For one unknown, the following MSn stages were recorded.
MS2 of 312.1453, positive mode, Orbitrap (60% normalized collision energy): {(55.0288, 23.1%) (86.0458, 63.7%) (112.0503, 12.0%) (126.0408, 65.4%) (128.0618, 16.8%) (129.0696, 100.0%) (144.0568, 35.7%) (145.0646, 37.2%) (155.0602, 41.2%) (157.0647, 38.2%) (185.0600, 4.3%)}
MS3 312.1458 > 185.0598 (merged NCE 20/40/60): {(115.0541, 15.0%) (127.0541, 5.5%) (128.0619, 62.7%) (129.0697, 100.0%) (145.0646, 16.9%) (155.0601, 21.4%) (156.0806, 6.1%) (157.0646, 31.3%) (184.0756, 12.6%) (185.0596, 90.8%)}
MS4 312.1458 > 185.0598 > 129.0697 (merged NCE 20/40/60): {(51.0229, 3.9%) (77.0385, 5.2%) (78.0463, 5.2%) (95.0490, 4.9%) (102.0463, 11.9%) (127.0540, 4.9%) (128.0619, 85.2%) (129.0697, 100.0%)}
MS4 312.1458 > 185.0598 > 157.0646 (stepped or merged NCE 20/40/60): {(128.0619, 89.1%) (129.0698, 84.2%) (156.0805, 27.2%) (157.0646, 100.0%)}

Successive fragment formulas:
C16H18N5O2+ -(C4H9N5)-> C12H9O2+ -(C2O2)-> C10H9+
C16H18N5O2+ -(C4H9N5)-> C12H9O2+ -(CO)-> C11H9O+
ADDUCT: [M+H]+
FORMULA: C16H17N5O2
NAME: 2-(2-naphthyloxy)-N-(2-propyl-2H-tetraazol-5-yl)acetamide
SMILES: CCCn1nnc(NC(=O)COc2ccc3ccccc3c2)n1
